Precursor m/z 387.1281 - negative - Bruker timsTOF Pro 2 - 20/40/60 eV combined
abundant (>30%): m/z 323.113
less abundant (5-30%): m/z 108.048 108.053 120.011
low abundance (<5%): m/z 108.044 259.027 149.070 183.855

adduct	[M+HCOO]-
formula	C15H17F3N4O2
smiles	Cc1noc(CC2(O)CCCN(c3cccc(C(F)(F)F)n3)C2)n1
